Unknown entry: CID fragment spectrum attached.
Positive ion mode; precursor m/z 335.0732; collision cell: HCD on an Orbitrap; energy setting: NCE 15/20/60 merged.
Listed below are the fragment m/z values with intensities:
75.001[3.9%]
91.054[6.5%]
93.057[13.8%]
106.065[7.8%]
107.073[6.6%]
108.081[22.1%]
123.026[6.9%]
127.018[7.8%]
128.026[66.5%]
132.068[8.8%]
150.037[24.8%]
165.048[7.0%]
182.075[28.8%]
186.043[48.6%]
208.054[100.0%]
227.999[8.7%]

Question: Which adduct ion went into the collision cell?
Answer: [M+H]+
Question: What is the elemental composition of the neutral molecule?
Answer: C15H15ClN4OS
Question: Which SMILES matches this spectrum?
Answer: S=C(NNC(=O)Nc1ccc(Cl)cc1)Nc1ccc(C)cc1
